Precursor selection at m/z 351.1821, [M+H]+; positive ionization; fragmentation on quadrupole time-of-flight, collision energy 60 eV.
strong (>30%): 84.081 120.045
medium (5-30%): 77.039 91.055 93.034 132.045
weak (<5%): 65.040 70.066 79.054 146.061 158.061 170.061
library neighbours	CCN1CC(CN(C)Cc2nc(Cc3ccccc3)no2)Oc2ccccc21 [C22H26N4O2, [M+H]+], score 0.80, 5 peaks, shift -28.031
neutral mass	350.1743
candidate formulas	C13H27F4N2O2P (+0.6 ppm), C20H22N4O2 (+1.6 ppm), C12H23F5N4O2 (+2.0 ppm), C16H30O6S (-4.2 ppm); 48 CHNOPSFCl formulas within 10 ppm
formula	C20H22N4O2
groups	amide, benzene ring, piperidine, alkyne
smiles	C(CC1(CCC#C)N=N1)C(=O)N1CCCCC1c1nc2ccccc2o1
